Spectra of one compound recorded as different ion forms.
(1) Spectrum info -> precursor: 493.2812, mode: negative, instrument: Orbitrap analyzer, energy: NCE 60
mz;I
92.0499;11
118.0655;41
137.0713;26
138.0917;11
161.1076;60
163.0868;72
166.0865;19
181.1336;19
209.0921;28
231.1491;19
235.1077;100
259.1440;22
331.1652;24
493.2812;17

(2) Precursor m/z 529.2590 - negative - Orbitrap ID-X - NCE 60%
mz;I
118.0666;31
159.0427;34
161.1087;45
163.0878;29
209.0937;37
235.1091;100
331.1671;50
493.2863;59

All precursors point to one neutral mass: 494.2885 from 493.2812 as [M-H]-, 494.2896 from 529.2590 as [M+Cl]-.
1. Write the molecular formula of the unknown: C28H38N4O4
2. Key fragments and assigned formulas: from the [M+Cl]- precursor, 331.1671 C18H23N2O4-, 235.1091 C12H15N2O3-, 209.0937 C10H13N2O3-, 161.1087 C10H13N2-, 118.0666 C8H8N-
3. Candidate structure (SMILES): CCOC(=O)c1c(C)[nH]c(C(=O)N2CCC(C(C)C(=O)N3CCN(c4ccccc4)CC3)CC2)c1C
